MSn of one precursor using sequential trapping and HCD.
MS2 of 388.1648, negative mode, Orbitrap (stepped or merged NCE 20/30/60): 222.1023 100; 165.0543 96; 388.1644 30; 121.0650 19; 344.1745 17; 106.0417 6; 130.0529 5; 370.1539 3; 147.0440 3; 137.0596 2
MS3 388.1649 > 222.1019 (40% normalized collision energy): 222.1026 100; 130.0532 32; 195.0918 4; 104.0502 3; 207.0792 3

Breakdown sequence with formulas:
C23H22N3O3- -(C9H10O3)-> C14H12N3-
Q: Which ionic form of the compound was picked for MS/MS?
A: [M-H]-
Q: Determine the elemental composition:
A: C23H23N3O3
Q: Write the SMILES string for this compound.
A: CC1=CCC(C(=O)O)C(C(=O)Nc2ccc(-c3cn4cccc(C)c4n3)cc2)C1
